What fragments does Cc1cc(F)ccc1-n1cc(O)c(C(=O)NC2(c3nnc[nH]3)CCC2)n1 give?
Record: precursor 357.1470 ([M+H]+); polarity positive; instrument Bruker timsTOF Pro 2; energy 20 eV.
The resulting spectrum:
[122.0719, 100] [219.0569, 13] [C11H8FN2O2+] [236.0836, 17] [C11H11FN3O2+] [288.1149, 2] [C15H15FN3O2+] [357.1477, 28] [C17H18FN6O2+]
CCS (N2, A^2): 190.4
